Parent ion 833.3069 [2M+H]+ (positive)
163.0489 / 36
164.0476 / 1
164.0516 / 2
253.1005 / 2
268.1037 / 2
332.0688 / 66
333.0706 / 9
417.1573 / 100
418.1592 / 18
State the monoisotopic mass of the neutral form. 416.1494. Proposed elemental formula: C18H23F3N4O2S. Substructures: aniline nitrogen; sulfonamide; benzene ring; piperidine; imidazole; trifluoromethyl. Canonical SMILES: Cc1ccc(S(=O)(=O)N2CCCCC2)cc1NCc1nccn1CC(F)(F)F. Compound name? 2-methyl-5-(piperidine-1-sulfonyl)-N-{[1-(2,2,2-trifluoroethyl)-1H-imidazol-2-yl]methyl}aniline. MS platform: Bruker timsTOF Pro 2. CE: stepped 20/40/60 eV. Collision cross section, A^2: 267.5.
